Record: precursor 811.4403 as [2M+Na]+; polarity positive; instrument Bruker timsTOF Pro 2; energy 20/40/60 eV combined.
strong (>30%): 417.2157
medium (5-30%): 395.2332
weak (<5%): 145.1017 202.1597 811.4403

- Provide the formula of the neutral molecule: C24H30N2O3
- Proposed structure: Cc1ccccc1C1CC(N(C(=O)CN2C(=O)C3CCCCC3C2=O)C2CC2)C1
